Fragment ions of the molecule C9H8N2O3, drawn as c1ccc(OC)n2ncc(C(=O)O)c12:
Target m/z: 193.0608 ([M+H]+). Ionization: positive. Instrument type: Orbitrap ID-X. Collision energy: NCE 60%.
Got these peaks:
# ABUNDANT, over 30%
79.041 93.044 94.028 95.036 121.039 123.031 132.031 150.042
